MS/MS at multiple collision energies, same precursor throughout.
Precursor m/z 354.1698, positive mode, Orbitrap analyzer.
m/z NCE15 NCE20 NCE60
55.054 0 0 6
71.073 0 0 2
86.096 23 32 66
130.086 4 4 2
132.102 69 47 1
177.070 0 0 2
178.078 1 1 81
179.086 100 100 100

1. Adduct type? [M+H]+
2. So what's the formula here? C21H23NO4
3. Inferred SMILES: c1cccc2c1-c1ccccc1C2COC(=O)N(C)C(C(=O)O)C(C)C
4. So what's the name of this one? Fmoc-N-Me-Val-OH
